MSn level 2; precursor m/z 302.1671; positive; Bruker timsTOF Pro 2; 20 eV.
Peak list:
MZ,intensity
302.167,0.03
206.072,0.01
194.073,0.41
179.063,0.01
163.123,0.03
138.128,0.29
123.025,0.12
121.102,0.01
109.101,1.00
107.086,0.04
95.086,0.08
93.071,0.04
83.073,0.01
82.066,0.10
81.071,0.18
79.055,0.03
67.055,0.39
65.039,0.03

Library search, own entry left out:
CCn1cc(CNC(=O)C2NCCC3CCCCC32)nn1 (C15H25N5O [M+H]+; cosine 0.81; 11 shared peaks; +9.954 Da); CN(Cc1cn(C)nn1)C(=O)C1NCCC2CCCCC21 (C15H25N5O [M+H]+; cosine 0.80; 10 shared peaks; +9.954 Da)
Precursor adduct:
[M+H]+
Neutral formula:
C17H20FN3O
Deduce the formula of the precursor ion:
C17H21FN3O+
Substance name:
rac-{1-[(1R,2S)-[1,1'-bi(cyclopropane)]-2-yl]ethyl}({[5-(2-fluorophenyl)-1,2,4-oxadiazol-3-yl]methyl})amine
Molecular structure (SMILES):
CC(NCc1noc(-c2ccccc2F)n1)C1CC1C1CC1
